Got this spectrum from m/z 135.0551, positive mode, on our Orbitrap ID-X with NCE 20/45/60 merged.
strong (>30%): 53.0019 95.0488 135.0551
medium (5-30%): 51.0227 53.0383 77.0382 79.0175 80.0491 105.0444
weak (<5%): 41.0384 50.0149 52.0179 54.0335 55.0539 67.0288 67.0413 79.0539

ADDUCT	[M+H-H2O]+
FORMULA	C7H8N2O2
SMILES	O=C(O)c1cc2n(n1)CCC2
